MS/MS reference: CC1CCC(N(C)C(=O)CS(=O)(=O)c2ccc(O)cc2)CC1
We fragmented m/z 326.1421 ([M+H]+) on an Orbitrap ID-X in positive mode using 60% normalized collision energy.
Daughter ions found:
peak	mz	Intensity	ion
1	55.054	1.00	C4H7+
2	65.038	0.14	C5H5+
3	72.044	0.10	C3H6NO+
4	109.028	0.21
5	111.044	0.35
6	141.000	0.10	C6H5O2S+
7	156.995	0.62	C6H5O3S+
